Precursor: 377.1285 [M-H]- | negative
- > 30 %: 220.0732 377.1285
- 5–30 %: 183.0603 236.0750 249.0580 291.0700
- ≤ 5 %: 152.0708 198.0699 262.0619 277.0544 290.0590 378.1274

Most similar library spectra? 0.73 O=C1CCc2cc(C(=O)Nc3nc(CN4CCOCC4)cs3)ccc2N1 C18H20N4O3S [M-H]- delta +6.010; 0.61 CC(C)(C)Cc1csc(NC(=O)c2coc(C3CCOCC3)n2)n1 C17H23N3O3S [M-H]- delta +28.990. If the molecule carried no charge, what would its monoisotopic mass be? 378.1362. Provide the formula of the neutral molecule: C17H22N4O4S. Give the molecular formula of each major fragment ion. 290.0590 C13H12N3O3S-; 198.0699 C8H12N3OS-; 183.0603 C8H11N2OS-; 152.0708 C8H10NO2-. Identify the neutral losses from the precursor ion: C4H9NO (morpholine) to 290.0590. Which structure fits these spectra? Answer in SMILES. O=C(Nc1nc(CN2CCOCC2)cs1)c1coc(C2CCOCC2)n1. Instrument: Bruker timsTOF Pro 2. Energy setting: 40 eV. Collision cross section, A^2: 205.9.
